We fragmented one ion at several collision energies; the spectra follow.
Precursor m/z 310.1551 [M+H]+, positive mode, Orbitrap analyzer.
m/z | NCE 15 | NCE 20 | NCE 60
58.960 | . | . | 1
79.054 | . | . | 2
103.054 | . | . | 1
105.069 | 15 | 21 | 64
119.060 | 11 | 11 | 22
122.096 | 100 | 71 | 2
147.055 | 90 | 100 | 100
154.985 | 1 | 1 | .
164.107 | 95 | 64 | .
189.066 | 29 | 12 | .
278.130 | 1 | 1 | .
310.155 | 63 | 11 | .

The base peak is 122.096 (C8H12N+) when the collision energy is low and 147.055 (C8H7N2O+) when it is high.
{"formula": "C18H19N3O2", "smiles": "O=C(CC1Nc2ccccc2NC1=O)NCCc1ccccc1"}
